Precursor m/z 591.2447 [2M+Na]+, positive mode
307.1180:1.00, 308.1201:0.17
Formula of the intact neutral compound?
C15H16N4O2
MS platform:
Bruker timsTOF Pro 2
CE:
40 eV
Collision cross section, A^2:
252.9
